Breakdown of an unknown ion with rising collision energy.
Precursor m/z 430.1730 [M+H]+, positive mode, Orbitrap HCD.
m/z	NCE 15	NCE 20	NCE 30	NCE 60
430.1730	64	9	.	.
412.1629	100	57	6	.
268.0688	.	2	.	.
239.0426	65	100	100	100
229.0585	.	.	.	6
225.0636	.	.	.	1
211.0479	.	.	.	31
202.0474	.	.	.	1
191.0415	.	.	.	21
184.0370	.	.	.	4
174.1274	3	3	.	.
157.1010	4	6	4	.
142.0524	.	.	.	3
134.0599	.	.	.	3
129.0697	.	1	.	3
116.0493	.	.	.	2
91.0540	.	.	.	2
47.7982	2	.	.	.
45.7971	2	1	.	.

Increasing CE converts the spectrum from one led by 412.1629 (C23H21F3N3O+) to one led by 239.0426 (C11H6F3N2O+).
fragments: 412.1629 C23H21F3N3O+, 239.0426 C11H6F3N2O+, 211.0479 C10H6F3N2+, 191.0415 C10H5F2N2+
formula: C23H22F3N3O2
smiles: O=C(c1ccc(-n2ccc(C(F)(F)F)n2)cc1)N1CCC(C(O)c2ccccc2)CC1
